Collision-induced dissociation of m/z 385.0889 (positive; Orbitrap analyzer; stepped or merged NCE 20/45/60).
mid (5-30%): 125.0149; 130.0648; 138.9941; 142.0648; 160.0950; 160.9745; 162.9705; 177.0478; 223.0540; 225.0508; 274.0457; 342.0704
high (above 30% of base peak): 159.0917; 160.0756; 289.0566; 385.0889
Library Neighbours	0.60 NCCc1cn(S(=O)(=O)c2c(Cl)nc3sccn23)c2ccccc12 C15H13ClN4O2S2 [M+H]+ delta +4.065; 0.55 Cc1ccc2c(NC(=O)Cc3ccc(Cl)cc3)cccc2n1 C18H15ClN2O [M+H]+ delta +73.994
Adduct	[M+H]+
Candidate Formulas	C19H17ClN4OS (+1.2 ppm), C25H9FN4 (+1.3 ppm), C21H14F2O5 (+1.8 ppm), C9H23ClFN4O5PS (+4.4 ppm), C18H21ClO5S (+4.7 ppm); 96 CHNOPSFCl formulas within 5 ppm
Formula	C19H17ClN4OS
Precursor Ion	C19H18ClN4OS+
Diagnostic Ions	125.0149 = chlorobenzyl
Name	(+)-JQ-1-aldehyde
Smiles	Cc1sc2c(c1C)C(c1ccc(Cl)cc1)=NC(CC=O)c1nnc(C)n1-2
